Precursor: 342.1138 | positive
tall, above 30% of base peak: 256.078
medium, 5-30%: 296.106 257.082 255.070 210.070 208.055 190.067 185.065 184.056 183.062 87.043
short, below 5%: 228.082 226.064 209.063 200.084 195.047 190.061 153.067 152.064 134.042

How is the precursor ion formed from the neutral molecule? [M+H]+. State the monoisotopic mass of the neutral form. 341.1063. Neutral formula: C19H16FNO4. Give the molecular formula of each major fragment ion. 296.106 C18H15FNO2+, 256.078 C15H11FNO2+, 255.070 C15H10FNO2+, 185.065 C12H8FN+, 183.062 C13H8F+. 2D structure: CC(C)(Oc1cc2c(cc1-c1cc(F)cc(C#N)c1)CCO2)C(=O)O. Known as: 2-{[5-(3-cyano-5-fluorophenyl)-2,3-dihydro-1-benzofuran-6-yl]oxy}-2-methylpropanoic acid. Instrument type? Bruker timsTOF Pro 2. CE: 20/40/60 eV combined. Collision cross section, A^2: 181.2.
